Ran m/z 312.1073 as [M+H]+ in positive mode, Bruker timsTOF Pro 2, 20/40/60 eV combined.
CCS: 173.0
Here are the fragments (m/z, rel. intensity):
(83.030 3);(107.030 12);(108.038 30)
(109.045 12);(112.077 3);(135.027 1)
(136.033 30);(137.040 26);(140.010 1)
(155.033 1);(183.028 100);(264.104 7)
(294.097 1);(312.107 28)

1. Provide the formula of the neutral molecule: C15H18FNO3S
2. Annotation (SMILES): CSCc1cc(C(=O)N2CCC(C(=O)O)CC2)ccc1F
